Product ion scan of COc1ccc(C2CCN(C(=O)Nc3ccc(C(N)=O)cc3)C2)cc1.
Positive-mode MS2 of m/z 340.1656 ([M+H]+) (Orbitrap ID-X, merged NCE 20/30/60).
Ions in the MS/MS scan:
161.0961 1.00 = C11H13O+
340.1657 0.97 = C19H22N3O3+
178.1227 0.51 = C11H16NO+
163.0502 0.46 = C8H7N2O2+
91.0540 0.33 = C7H7+
121.0646 0.26 = C8H9O+
146.0725 0.25 = C10H10O+
204.1020 0.25 = C12H14NO2+
